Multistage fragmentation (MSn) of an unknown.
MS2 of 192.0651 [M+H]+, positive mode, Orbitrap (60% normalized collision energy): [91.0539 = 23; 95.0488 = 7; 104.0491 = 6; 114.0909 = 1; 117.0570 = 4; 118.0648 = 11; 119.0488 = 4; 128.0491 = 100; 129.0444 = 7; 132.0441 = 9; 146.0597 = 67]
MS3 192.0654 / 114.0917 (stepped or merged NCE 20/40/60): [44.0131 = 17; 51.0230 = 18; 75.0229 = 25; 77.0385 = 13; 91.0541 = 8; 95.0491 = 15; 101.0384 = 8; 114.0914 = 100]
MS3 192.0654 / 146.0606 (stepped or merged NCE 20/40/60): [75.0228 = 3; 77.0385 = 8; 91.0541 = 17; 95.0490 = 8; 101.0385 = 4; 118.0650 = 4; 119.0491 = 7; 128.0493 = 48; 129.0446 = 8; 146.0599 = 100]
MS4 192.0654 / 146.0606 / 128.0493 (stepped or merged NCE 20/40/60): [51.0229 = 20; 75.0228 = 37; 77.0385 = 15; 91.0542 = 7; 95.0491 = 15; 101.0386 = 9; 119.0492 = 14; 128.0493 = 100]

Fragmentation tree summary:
C10H10NO3+, minus CH2O2 gives C9H8NO+, minus H2O gives C9H6N+
Q: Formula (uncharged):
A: C10H9NO3
Q: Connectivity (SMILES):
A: O=C1CC(C(=O)O)c2ccccc2N1
Q: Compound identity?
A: 2-oxo-1,2,3,4-tetrahydroquinoline-4-carboxylic acid
